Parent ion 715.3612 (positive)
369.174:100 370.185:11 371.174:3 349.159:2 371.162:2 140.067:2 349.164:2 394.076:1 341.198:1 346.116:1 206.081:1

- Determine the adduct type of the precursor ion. [2M+Na]+
- Molecular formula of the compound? C20H24F2N2O
- Which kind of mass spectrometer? Bruker timsTOF Pro 2
- Which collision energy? stepped 20/40/60 eV
- Collision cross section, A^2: 257.3
